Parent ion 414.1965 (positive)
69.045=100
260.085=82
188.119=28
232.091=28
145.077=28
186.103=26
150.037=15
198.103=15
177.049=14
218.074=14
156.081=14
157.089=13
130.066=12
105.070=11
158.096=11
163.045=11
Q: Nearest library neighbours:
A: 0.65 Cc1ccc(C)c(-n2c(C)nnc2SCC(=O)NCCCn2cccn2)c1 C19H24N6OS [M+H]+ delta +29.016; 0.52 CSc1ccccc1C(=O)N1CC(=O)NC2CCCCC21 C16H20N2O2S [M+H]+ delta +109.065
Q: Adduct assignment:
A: [M+H]+
Q: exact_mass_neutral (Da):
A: 413.1885
Q: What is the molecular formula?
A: C21H27N5O2S
Q: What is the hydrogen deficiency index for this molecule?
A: 11
Q: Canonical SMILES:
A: C(=O)(CSc1nnc(C)n1-c1cc(C)ccc1C)N1CCN(C(=O)C2CC2)CC1
Q: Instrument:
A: Bruker timsTOF Pro 2
Q: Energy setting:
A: 60 eV
Q: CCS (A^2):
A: 194.2
